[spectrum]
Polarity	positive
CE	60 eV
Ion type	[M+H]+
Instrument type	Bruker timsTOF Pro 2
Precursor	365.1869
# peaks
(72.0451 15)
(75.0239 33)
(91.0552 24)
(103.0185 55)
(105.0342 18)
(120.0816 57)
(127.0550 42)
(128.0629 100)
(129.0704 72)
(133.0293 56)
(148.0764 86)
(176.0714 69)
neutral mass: 364.1787
formula: C22H24N2O3
diagnostic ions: 105.0342 = benzoyl, 91.0552 = benzyl/tropylium
smiles: CN(C)C(=O)c1cccc(C(=O)N2CCOC3(CCc4ccccc43)C2)c1
